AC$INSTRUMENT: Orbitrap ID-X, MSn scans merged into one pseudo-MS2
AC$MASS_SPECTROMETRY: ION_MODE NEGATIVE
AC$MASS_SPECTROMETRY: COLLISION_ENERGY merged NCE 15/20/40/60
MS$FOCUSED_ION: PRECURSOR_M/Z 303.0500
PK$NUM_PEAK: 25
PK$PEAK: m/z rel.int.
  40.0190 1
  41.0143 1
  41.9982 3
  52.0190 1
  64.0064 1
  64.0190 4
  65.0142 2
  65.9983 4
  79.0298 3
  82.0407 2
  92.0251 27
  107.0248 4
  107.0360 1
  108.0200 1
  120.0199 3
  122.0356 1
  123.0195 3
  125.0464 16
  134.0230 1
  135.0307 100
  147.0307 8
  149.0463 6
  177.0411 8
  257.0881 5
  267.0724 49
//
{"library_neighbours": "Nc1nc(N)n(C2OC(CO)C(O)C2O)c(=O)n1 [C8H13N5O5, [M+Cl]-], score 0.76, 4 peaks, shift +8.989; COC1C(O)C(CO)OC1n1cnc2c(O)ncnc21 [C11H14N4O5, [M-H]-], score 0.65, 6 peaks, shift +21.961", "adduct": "[M+Cl]-", "formula": "C10H12N4O5", "fragments": "267.0724 C10H11N4O5-, 177.0411 C7H5N4O2-, 149.0463 C6H5N4O-, 147.0307 C6H3N4O-, 135.0307 C5H3N4O-", "groups": "alcohol, pyrazole, pyrimidine", "smiles": "OCC1OC(n2ncc3c(O)ncnc32)C(O)C1O"}
